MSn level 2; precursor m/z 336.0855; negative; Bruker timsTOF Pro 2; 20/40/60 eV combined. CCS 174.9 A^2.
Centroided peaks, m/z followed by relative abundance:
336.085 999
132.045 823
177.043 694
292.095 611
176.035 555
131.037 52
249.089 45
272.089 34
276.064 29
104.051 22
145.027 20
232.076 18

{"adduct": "[M-H]-", "formula": "C17H14F3NO3", "smiles": "O=C(OCc1cccc(C(F)(F)F)c1)c1cc2c([nH]c1=O)CCC2"}
